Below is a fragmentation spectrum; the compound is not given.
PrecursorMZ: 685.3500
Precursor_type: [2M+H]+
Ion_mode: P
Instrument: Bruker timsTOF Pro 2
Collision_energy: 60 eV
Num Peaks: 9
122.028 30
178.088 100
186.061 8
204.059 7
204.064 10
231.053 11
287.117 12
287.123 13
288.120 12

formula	C15H26N4O3S
smiles	CC1(C)CCN(C(=O)Nc2cnn(C(C)(C)C)c2)CCS1(=O)=O
